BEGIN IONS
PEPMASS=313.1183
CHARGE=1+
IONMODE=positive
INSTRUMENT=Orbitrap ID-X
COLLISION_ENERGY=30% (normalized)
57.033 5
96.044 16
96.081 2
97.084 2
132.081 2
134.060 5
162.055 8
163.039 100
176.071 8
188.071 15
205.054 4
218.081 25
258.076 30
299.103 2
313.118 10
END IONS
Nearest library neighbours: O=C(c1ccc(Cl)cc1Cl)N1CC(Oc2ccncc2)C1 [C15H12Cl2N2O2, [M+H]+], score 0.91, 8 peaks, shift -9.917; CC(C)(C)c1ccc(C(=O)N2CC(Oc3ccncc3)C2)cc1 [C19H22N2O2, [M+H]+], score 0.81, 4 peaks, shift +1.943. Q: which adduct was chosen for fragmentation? [M+H]+. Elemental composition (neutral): C17H16N2O4. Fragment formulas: 218.081 C12H12NO3+; 188.071 C11H10NO2+; 176.071 C10H10NO2+; 163.039 C9H7O3+; 96.044 C5H6NO+. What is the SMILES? COC(=O)c1ccc(C(=O)N2CC(Oc3cccnc3)C2)cc1.
